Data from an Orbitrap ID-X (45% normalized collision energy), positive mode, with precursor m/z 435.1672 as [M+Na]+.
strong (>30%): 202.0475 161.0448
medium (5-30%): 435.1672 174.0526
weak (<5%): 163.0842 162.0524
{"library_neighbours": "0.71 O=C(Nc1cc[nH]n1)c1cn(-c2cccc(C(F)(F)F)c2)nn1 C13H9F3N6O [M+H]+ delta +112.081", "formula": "C18H28N4O5S", "fragments": "202.0475 C9H9NNaO3+; 174.0526 C8H9NNaO2+; 162.0524 C7H9NNaO2+", "smiles": "Cc1cc(=O)c(OCC(=O)N2CCCN(S(=O)(=O)N3CCCC3)CC2)cn1C"}
